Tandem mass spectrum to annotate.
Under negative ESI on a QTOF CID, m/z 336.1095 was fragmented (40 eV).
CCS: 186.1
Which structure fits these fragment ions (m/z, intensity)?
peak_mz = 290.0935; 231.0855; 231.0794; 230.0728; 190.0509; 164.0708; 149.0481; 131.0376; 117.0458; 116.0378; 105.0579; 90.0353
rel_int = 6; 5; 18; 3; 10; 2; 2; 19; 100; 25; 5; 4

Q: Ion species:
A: [M-H]-
Q: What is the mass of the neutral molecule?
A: 337.1175
Q: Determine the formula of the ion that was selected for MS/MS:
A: C17H14N5O3-
Q: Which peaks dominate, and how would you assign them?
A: 190.0509 C10H8NO3-; 90.0353 C6H4N-
Q: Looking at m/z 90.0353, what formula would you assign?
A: C6H4N-
Q: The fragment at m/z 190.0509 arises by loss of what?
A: C7H6N4
Q: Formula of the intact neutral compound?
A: C17H15N5O3
Q: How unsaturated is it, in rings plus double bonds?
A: 13
Q: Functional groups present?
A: ester; amide; methoxy; benzene ring
Q: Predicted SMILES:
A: COC(=O)c1ccc(C)c(NC(=O)c2ccc(-n3cnnn3)cc2)c1
